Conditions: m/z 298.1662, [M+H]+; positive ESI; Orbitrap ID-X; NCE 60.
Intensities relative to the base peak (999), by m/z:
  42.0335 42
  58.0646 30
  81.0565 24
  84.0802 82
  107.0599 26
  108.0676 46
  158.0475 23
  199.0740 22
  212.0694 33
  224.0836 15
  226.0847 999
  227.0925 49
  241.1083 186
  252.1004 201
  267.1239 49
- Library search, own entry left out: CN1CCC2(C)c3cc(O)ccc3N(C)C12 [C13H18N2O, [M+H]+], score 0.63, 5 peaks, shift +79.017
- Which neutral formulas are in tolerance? C16H19N5O (-0.1 ppm), C8H21ClFN9 (-1.1 ppm), C13H28FNOS2 (-2.4 ppm), C15H23NO5 (+4.4 ppm); 9 CHNOPSFCl formulas within 5 ppm
- Which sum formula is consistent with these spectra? C16H19N5O
- List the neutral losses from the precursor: CH5N (methylamine) to 267.1239
- Number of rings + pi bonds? 10
- Which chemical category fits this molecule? Amines
- 2D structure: CN1CCN(c2cc3c(nn2)Oc2ccccc2N3C)CC1
- Best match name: Pipofezine
